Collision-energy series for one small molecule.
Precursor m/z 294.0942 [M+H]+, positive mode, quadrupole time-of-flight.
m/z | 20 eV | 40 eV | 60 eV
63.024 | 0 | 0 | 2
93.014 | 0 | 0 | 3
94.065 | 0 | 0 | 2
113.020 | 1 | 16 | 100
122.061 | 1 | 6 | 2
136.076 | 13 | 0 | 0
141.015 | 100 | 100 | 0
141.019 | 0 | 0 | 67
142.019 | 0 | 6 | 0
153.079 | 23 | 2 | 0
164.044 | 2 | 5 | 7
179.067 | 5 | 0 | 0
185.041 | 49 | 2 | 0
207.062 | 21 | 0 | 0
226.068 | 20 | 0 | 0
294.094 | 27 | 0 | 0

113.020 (C6H3F2+) becomes the base peak at high energy, while 141.015 (C7H3F2O+) holds that role at low energy.
FRAGMENTS: 226.068 C11H10F2NO2+; 185.041 C9H7F2O2+; 153.079 C8H11NO2+; 141.015 C7H3F2O+; 136.076 C8H10NO+; 113.020 C6H3F2+
FORMULA: C15H13F2NO3
SMILES: c1(F)c(F)cccc1C(=O)N1CCOC(c2ccco2)C1
